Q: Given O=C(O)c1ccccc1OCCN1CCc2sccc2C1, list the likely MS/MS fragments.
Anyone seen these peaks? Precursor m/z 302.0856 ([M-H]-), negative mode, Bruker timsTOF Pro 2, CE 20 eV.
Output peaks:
HIGH: m/z 93.035,302.085
MID: m/z 109.011,136.021,137.024,138.037,212.058
LOW: m/z 92.987,228.086,258.096
